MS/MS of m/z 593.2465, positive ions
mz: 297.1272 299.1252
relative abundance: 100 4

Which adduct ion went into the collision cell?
[2M+H]+
Deduce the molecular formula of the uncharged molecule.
C14H20N2O3S
Instrument:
Bruker timsTOF Pro 2
Energy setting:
20 eV
Collision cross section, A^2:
232.4
